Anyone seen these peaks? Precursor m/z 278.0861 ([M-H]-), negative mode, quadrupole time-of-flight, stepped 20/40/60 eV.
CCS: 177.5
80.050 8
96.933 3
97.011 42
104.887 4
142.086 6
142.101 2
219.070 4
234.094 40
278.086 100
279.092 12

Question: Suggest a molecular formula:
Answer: C14H17NO3S
Question: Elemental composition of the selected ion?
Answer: C14H16NO3S-
Question: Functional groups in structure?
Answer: carboxylic acid, amide, piperidine, thiophene
Question: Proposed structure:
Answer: Cc1cscc1C(=O)N1CCC2(CC1)CC2C(=O)O
Question: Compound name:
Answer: 6-(4-methylthiophene-3-carbonyl)-6-azaspiro[2.5]octane-1-carboxylic acid
